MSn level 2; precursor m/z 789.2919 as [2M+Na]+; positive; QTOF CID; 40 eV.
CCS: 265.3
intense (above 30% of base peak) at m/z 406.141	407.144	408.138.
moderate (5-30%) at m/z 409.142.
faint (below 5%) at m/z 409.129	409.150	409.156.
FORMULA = C20H22ClN5O
FRAGMENTS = 406.141 C20H22ClN5NaO+
RDBE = 12
